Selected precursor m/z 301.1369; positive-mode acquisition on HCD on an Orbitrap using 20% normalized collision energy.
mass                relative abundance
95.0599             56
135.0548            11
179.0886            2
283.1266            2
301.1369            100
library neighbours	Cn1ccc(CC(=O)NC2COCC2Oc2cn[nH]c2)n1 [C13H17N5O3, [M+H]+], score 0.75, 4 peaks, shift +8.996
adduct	[M+H]+
candidate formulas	C17H20N2OS (0.0 ppm), C16H22ClFO2 (+1.3 ppm), C9H24N4O3S2 (+2.1 ppm); 15 CHNOPSFCl formulas within 5 ppm
formula	C17H20N2OS
fragments	135.0548 C7H7N2O+; 95.0599 C5H7N2+
smiles	CC(C)(C)c1ccc(SCC(=O)Nc2ccccn2)cc1
